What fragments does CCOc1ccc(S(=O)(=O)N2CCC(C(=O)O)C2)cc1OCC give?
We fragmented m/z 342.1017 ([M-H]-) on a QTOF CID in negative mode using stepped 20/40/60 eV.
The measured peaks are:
m_z = np.array([108.0216, 123.0089, 136.0530, 152.0480, 165.0921, 200.0121, 201.0224, 228.0334, 229.0516, 244.0643, 298.1123, 342.1010])
ab = np.array([10, 7, 14, 8, 4, 19, 6, 35, 16, 7, 100, 48])
annotation = ["", "", "C8H8O2-", "", "C10H13O2-", "", "C8H9O4S-", "C9H10NO4S-", "", "C10H14NO4S-", "C14H20NO4S-", "C15H20NO6S-"]
CCS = 176.1
